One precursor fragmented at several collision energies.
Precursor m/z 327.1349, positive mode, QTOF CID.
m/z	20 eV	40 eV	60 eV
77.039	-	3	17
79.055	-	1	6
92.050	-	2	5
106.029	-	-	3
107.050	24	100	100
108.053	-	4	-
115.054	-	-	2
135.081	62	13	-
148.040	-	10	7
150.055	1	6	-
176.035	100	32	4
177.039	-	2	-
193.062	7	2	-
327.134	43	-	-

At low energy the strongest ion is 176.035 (C9H6NO3+), but at high energy 107.050 (C7H7O+) outgrows it.
ADDUCT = [M+H]+
FORMULA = C18H18N2O4
SMILES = CC(Cc1ccc(O)cc1)NC(=O)c1ccc2c(c1)OCC(=O)N2
NAME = N-[1-(4-hydroxyphenyl)propan-2-yl]-3-oxo-3,4-dihydro-2H-1,4-benzoxazine-7-carboxamide
